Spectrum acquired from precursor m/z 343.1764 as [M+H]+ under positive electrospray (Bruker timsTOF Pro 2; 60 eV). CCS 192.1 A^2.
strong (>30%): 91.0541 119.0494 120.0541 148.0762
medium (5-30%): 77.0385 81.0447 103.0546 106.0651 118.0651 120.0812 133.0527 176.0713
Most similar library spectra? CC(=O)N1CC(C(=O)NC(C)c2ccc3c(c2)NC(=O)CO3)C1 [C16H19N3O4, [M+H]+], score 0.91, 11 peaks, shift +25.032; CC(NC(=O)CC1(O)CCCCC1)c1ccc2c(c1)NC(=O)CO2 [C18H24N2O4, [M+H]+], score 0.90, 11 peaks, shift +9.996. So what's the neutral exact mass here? 342.1692. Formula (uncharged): C18H22N4O3. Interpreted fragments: 176.0713 C10H10NO2+, 148.0762 C9H10NO+, 120.0812 C8H10N+, 120.0541 C6H6N3+, 119.0494 C8H7O+, 106.0651 C7H8N+, 103.0546 C8H7+, 91.0541 C7H7+. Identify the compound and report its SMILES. C(=O)(Cc1ccn(C(C)C)n1)NC(C)c1ccc2c(c1)NC(=O)CO2.
